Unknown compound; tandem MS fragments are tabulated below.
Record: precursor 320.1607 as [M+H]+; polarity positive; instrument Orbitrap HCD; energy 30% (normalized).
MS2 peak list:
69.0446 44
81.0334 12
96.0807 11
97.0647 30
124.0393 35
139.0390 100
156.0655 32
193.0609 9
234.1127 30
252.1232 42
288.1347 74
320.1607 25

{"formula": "C16H21N3O4", "groups": "amide; alcohol; methoxy; furan; imidazole", "smiles": "COCc1ccc(C(=O)NC2CC(Cn3ccnc3)CC2O)o1"}
